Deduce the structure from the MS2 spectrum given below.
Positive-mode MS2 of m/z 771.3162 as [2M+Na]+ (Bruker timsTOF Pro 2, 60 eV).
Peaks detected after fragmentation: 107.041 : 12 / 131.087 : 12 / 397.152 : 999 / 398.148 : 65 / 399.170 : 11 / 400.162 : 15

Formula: C23H22N2O3
Smiles: CN1C(=O)c2ccc(C(=O)N(C3CC3)C3CCCc4ccccc43)cc2C1=O
